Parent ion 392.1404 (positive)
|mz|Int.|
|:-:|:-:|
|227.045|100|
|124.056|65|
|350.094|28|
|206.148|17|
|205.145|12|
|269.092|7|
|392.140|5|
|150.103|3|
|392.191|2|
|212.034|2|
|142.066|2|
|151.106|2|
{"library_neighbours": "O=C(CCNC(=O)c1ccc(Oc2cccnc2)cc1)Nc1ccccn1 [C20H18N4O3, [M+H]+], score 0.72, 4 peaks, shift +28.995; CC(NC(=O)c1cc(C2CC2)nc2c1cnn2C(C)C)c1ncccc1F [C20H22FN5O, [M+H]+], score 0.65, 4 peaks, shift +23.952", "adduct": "[M+H]+", "candidate_formulas": "C15H28Cl2FNO5 (+0.7 ppm), C10H18F5N9S (+1.3 ppm), C12H25NO13 (+1.4 ppm), C17H19ClFN7O (+1.9 ppm), C13H27ClFN3O5S (-3.3 ppm); 64 CHNOPSFCl formulas within 5 ppm", "formula": "C17H19ClFN7O", "fragments": "350.094 C14H14ClFN7O+; 269.092 C10H14ClN6O+; 227.045 C7H8ClN6O+; 124.056 C7H7FN+", "groups": "pyridine; pyrazole; pyrimidine; aryl fluoride; aryl chloride", "smiles": "CC(C)Oc1cc(Nc2nc(NC(C)c3ccc(F)cn3)ncc2Cl)[nH]n1", "name": "AZ-23", "instrument": "Orbitrap ID-X", "collision_energy": "NCE 30%"}
